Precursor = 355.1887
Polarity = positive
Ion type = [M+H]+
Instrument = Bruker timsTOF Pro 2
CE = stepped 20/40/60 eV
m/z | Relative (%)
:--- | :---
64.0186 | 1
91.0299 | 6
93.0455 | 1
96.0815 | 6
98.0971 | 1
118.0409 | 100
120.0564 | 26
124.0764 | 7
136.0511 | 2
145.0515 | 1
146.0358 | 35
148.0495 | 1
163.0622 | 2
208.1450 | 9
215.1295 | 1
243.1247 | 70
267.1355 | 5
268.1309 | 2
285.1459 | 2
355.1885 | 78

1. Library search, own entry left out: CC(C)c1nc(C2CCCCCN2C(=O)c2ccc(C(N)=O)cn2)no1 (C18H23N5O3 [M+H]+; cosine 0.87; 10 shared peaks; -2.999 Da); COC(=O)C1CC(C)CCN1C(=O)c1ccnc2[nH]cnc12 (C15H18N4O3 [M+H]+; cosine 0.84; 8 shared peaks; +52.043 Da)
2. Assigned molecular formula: C18H22N6O2
3. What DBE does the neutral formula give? 11
4. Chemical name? 1-{imidazo[1,2-a]pyrazine-8-carbonyl}-2-[5-(propan-2-yl)-1,2,4-oxadiazol-3-yl]azepane
5. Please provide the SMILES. CC(C)c1nc(C2CCCCCN2C(=O)c2nccn3ccnc23)no1
